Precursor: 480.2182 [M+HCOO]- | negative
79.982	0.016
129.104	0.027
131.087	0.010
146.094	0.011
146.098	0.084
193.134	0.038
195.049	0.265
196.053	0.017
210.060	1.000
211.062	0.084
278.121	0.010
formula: C22H33N3O4S
groups: amide, sulfonamide, benzene ring, piperidine
name: (2S)-3,3-dimethyl-2-{[1-(5,6,7,8-tetrahydronaphthalene-2-sulfonyl)piperidin-4-yl]formamido}butanamide
smiles: CC(C)(C)C(NC(=O)C1CCN(S(=O)(=O)c2ccc3c(c2)CCCC3)CC1)C(N)=O
instrument: Bruker timsTOF Pro 2
collision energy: 60 eV
ccs: 214.3
